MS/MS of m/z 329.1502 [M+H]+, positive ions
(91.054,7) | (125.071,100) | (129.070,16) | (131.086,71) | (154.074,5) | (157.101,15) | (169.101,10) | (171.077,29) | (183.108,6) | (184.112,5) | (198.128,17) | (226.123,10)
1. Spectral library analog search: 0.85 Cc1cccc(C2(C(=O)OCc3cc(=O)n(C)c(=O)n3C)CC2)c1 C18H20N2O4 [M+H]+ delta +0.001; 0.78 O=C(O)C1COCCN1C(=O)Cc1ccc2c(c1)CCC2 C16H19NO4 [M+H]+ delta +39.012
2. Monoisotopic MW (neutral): 328.1423
3. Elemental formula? C18H20N2O4
4. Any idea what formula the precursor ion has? C18H21N2O4+
5. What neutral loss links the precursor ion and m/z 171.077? C11H10O
6. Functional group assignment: ester, benzene ring, pyrimidine
7. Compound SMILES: Cn1c(COC(=O)Cc2ccc3c(c2)CCC3)cc(=O)n(C)c1=O
8. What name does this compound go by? (1,3-dimethyl-2,6-dioxo-1,2,3,6-tetrahydropyrimidin-4-yl)methyl 2-(2,3-dihydro-1H-inden-5-yl)acetate
9. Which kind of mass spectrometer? Bruker timsTOF Pro 2
10. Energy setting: 40 eV
11. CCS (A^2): 172.1
